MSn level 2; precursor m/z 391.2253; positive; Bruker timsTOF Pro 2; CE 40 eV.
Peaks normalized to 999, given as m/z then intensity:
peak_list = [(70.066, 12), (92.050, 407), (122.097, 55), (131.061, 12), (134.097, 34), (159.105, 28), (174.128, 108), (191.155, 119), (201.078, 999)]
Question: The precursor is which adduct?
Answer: [M+H]+
Question: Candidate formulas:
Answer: C22H26N6O (+3.1 ppm), C18H31FN2O6 (+3.6 ppm), C22H34N2S2 (+4.3 ppm), C27H28F2 (+5.4 ppm), C13H29F3N6O4 (-5.7 ppm); 63 CHNOPSFCl formulas within 10 ppm
Question: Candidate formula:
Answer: C22H26N6O
Question: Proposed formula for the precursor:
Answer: C22H27N6O+
Question: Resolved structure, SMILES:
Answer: CCC1CN(C)c2ccccc2CN1C(=O)Nc1ccnn1Cc1ccccn1
